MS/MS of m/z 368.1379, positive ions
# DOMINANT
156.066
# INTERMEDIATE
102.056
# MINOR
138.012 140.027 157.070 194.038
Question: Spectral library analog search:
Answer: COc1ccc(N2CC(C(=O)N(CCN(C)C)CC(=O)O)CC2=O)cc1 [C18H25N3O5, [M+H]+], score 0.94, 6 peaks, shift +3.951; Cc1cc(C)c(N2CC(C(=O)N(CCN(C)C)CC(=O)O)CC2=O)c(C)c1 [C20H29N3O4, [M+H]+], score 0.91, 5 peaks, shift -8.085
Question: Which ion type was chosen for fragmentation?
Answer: [M+H]+
Question: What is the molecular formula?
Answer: C17H22ClN3O4
Question: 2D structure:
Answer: CN(C)CCN(CC(=O)O)C(=O)C1CC(=O)N(c2ccccc2Cl)C1
Question: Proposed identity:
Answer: 2-{1-[1-(2-chlorophenyl)-5-oxopyrrolidin-3-yl]-N-[2-(dimethylamino)ethyl]formamido}acetic acid
Question: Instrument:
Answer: Bruker timsTOF Pro 2
Question: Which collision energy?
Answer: 60 eV
Question: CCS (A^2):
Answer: 183.9
